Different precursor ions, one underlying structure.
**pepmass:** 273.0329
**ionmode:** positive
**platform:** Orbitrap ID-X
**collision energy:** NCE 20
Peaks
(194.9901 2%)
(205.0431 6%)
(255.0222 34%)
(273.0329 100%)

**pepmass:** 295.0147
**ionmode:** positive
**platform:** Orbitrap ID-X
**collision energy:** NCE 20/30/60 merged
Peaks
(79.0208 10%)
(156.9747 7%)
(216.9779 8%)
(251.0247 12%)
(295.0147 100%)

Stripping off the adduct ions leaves 272.0256 from 273.0329 as [M+H]+; 272.0255 from 295.0147 as [M+Na]+.
1. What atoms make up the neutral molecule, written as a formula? C13H8N2O3S
2. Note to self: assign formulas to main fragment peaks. from the [M+Na]+ precursor, 251.0247 C12H8N2NaOS+
3. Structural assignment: O=C(O)c1cnc2scc(-c3ccccc3)n2c1=O
